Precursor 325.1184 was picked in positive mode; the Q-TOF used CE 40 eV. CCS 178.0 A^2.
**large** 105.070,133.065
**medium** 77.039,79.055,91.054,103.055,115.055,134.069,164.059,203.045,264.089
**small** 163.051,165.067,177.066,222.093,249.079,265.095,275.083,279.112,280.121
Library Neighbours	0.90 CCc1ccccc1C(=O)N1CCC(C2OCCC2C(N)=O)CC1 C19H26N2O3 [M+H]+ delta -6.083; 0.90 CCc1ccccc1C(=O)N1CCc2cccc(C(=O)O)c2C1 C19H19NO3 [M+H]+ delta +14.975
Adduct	[M+H]+
Candidate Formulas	C18H16N2O4 (+0.4 ppm), C12H25N2O2PS2 (+5.0 ppm), C17H21ClO4 (-5.3 ppm); 64 CHNOPSFCl formulas within 10 ppm
Formula	C18H16N2O4
Precursor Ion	C18H17N2O4+
Fragments	264.089 C16H12N2O2+; 203.045 C10H7N2O3+; 164.059 C8H8N2O2+; 133.065 C9H9O+; 115.055 C9H7+; 105.070 C8H9+; 103.055 C8H7+; 91.054 C7H7+
Diagnostic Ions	91.054 = benzyl/tropylium; 77.039 = phenyl
Groups	amide, benzene ring
Smiles	Cn1c(=O)oc2cc(NC(=O)C3OCCc4ccccc43)ccc21
